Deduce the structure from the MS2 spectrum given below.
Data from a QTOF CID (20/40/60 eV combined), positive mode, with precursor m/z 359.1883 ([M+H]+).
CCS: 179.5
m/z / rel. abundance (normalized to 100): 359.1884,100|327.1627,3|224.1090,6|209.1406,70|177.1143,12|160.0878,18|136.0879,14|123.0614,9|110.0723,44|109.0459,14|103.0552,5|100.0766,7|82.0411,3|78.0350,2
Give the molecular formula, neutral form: C19H23FN4O2
Putative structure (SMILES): c1cc(CCC(=O)N2CC(OC)CC2c2nc(C3CC3)n[nH]2)ccc1F
